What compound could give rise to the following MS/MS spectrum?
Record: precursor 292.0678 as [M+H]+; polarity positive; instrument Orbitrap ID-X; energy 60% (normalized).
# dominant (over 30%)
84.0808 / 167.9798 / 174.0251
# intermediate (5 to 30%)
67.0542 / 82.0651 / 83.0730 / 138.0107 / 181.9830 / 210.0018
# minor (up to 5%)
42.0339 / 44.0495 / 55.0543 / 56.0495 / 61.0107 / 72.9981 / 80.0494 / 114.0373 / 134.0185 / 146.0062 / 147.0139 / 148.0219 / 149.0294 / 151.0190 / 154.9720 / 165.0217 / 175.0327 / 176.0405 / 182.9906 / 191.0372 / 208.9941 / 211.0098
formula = C14H14ClN3S
smiles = Clc1ccc(-c2csc(NN=C3CCCC3)n2)cc1
name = CPTH2
